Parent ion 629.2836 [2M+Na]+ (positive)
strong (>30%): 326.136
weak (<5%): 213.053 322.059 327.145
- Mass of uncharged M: 303.1471
- Formula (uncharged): C17H21NO4
- Main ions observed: 326.136 C17H21NNaO4+
- Suggested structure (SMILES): COC1CC(CO)N(C(=O)Cc2c(C)oc3ccccc23)C1
- Instrument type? Bruker timsTOF Pro 2
- CE: 60 eV
- CCS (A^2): 236.3
